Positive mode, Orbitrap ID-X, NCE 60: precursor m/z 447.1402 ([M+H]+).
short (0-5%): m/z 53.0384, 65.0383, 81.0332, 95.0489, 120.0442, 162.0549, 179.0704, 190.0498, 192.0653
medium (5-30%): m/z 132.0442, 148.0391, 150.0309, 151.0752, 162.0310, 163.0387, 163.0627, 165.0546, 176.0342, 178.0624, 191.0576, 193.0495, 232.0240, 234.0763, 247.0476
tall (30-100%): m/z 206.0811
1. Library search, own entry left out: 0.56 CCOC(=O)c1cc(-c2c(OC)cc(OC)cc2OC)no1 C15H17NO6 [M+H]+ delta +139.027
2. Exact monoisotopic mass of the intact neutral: 446.1325
3. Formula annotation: C21H22N2O9
4. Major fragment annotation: 234.0763 C12H12NO4+; 206.0811 C11H12NO3+; 191.0576 C10H9NO3+; 178.0624 C10H10O3+; 165.0546 C9H9O3+
5. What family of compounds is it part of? Coumarins and derivatives
6. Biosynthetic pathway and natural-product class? Shikimates and Phenylpropanoids / Coumarins
7. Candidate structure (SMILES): COc1ccc2cc(N(C)C(=O)C3=NOC4C(O)C=CC(O)C4(O)C3)c(=O)oc2c1OC
8. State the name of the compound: trichodermamide C
